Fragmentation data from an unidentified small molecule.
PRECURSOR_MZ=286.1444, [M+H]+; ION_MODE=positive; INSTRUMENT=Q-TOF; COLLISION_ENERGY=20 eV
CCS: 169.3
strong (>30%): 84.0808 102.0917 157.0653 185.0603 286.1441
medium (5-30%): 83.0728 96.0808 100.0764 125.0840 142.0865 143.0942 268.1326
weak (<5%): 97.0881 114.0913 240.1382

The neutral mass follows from [M+H]+ as 286.1444 - 1.0073 = 285.1371 Da.
Mass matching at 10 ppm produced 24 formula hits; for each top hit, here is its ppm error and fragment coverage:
C17H19NO3 +2.2 ppm, 100%
C7H17F2N7O3 +3.6 ppm, 100%
C10H16FN7O2 +7.6 ppm, 100%
Equal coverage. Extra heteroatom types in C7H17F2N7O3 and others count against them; C17H19NO3 stands (+2.2 ppm, RDBE 9).
Which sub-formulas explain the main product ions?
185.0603 C12H9O2+, loss of C5H11NO
157.0653 C11H9O+, loss of C6H11NO2
143.0942 C7H13NO2+, loss of C10H7O
142.0865 C7H12NO2+, loss of C10H8O
125.0840 C7H11NO+, loss of C10H9O2
102.0917 C5H12NO+, loss of C12H8O2
84.0808 C5H10N+, loss of C12H10O3; tetrahydropyridinium (piperidine type)
Fragment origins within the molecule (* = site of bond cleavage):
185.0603 *C(=O)COc1cccc2ccccc12
157.0653 *COc1cccc2ccccc12
143.0942 *CC(=O)N1CCCC(O)C1
142.0865 *CC(=O)N1CCCC(O)C1
The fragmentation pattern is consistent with O=C(COc1cccc2ccccc12)N1CCCC(O)C1, formula C17H19NO3.
